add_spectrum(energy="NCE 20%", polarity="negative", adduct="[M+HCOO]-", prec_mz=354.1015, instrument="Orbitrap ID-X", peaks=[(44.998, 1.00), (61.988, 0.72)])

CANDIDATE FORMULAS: C15H19NO4S (-0.6 ppm), C10H19F4NO3S (+3.6 ppm), C7H19Cl2F2N7 (-4.6 ppm); 21 CHNOPSFCl formulas within 5 ppm
FORMULA: C15H19NO4S
PRECURSOR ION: C16H20NO6S-
SMILES: CS(=O)(=O)C1CCN(C(=O)Cc2ccc3c(c2)CCO3)C1
